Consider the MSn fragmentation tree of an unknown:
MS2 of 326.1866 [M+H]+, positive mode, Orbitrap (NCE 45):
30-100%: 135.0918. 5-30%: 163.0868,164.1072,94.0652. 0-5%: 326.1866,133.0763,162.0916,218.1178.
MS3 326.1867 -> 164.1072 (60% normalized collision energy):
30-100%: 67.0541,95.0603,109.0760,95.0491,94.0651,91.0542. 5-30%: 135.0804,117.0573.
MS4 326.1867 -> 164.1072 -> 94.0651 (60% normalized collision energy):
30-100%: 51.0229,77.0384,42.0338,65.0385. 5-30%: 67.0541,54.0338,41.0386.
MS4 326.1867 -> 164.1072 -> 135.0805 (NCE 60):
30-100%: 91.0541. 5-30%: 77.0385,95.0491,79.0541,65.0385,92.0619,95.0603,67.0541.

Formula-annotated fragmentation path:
C19H24N3O2+ -(C9H10N2O)-> C10H14NO+ -(C4H6O)-> C6H8N+
C19H24N3O2+ -(C9H10N2O)-> C10H14NO+ -(CH3N)-> C9H11O+
{"formula": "C19H23N3O2", "smiles": "COc1ccc2c(c1)CCN(C(=O)C1CCc3nc(C)[nH]c3C1)C2"}
